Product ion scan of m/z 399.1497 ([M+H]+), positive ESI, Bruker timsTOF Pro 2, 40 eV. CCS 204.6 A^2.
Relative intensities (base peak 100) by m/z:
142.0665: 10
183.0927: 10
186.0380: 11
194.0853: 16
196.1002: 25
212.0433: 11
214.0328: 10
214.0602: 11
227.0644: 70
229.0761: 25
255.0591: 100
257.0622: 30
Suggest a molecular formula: C20H22N4O3S
Best-matching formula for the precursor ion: C20H23N4O3S+
Main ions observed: 255.0591 C14H11N2OS+; 227.0644 C13H11N2S+
What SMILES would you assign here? COC(=O)N1CCC(NC(=O)c2cc3c(C)nn(-c4ccccc4C)c3s2)C1
